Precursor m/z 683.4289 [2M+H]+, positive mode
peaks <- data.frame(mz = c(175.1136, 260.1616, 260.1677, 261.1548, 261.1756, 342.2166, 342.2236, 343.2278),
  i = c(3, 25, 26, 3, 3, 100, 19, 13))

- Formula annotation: C20H27N3O2
- What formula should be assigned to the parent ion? C40H55N6O4+
- What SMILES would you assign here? COc1ccc(C2(C(=O)NCCCn3ccnc3C)CCCC2)cc1
- Instrument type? Bruker timsTOF Pro 2
- CE: 40 eV
- CCS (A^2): 273.2
